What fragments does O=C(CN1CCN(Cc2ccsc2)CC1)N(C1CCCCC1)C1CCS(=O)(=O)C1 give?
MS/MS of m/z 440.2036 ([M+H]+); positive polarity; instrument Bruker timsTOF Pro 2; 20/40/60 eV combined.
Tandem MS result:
s [over 30%]: 97.011 [C5H5S+] / 195.096 [C10H15N2S+] / 440.205 [C21H34N3O3S2+] | m [5 to 30%]: 97.076 [C5H9N2+] / 98.084 [C5H10N2+] / 197.093 | w [up to 5%]: 70.065 [C4H8N+] / 85.076 [C4H9N2+] / 99.006 / 111.027 [C6H7S+] / 152.053 [C8H10NS+]
